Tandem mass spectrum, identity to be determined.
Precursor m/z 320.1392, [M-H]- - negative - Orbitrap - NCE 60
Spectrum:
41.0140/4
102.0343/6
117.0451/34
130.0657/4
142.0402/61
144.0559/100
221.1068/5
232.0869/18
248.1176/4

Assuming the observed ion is [M-H]-, M is 320.1392 + 1.0073 = 321.1465 Da.
The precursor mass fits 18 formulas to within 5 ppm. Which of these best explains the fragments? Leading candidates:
C12H16FN9O +0.9 ppm, 100%
C14H20ClN7 -1.2 ppm, 88%
C17H18F3N3 +3.7 ppm, 91%
C19H19N3O2 -3.9 ppm, 100%
C15H15N9 +4.5 ppm, 98%
Coverage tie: C19H19N3O2 and C12H16FN9O. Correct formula C19H19N3O2, mass error -3.9 ppm, RDBE 12.
Fragment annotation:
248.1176 C16H14N3-, loss of C3H4O2
232.0869 C15H10N3-, loss of C4H8O2
144.0559 C8H6N3-, loss of C11H12O2
142.0402 C8H4N3-, loss of C11H14O2
102.0343 C7H4N-, loss of C12H14N2O2
Pretty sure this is CCOC(=O)c1nc(NC(C)c2ccccc2)c2ccccc2n1 - formula checks out as C19H19N3O2.
